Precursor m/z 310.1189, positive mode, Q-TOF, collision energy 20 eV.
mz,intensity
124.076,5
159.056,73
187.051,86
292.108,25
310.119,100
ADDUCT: [M+H]+
FORMULA: C17H15N3O3
FRAGMENTS: 292.108 C17H14N3O2+; 187.051 C10H7N2O2+; 159.056 C9H7N2O+; 124.076 C7H10NO+
SMILES: c1(=O)[nH]nc(CC(=O)Nc2ccc(OC)cc2)c2ccccc12
